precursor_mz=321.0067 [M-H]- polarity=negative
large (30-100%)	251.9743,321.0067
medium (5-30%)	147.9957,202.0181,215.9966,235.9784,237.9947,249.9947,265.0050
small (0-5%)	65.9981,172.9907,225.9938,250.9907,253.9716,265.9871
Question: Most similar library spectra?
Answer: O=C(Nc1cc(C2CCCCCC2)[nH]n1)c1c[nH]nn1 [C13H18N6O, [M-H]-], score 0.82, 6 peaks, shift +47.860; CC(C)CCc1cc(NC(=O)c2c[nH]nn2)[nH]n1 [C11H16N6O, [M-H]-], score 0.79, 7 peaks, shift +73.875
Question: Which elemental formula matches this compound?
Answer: C12H8Cl2N6O
Question: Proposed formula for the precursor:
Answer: C12H7Cl2N6O-
Question: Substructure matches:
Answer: amide; benzene ring; pyrazole; aryl chloride
Question: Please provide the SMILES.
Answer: O=C(Nc1cc(-c2cc(Cl)cc(Cl)c2)[nH]n1)c1c[nH]nn1
Question: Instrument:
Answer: Bruker timsTOF Pro 2
Question: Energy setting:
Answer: 20/40/60 eV combined
Question: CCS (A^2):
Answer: 172.9
